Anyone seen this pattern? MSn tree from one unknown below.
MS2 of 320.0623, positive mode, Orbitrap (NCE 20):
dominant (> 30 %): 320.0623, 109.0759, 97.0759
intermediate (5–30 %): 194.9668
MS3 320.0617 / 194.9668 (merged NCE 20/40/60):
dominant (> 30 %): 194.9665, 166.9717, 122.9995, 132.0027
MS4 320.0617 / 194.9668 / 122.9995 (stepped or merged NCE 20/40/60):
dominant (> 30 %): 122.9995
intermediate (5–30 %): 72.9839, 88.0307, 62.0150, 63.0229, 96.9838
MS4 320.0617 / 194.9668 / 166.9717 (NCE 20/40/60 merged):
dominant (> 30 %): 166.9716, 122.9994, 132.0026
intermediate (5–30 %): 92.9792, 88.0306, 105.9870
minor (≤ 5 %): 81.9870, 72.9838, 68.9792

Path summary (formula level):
C15H15ClN3OS+, minus C6H11N3 gives C9H4ClOS+, minus CO gives C8H4ClS+
Adduct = [M+H]+
Formula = C15H14ClN3OS
Smiles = c1nn(CC)cc1CNC(=O)c1sc2ccccc2c1Cl
